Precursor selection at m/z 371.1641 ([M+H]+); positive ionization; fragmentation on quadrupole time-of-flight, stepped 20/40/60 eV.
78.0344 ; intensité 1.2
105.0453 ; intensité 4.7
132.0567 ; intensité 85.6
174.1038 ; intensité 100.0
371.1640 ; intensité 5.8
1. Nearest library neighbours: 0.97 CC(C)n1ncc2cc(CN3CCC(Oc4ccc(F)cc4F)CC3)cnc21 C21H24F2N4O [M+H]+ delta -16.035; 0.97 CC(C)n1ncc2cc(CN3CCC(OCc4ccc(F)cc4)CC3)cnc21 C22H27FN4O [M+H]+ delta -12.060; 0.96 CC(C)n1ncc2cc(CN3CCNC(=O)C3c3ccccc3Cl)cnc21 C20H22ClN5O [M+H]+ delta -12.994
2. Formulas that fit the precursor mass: C20H23ClN4O (+2.1 ppm), C10H21ClF2N10O (+3.2 ppm), C15H29ClFN2O3P (-5.4 ppm), C19H27ClO5 (+5.7 ppm), C17H29ClF2O2S (+6.3 ppm); 85 CHNOPSFCl formulas within 10 ppm
3. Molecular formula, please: C20H23ClN4O
4. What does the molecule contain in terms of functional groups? tertiary amine, benzene ring, pyridine, pyrrolidine, pyrazole, aryl chloride
5. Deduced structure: CC(C)n1ncc2cc(CN3CCC(Oc4ccccc4Cl)C3)cnc21
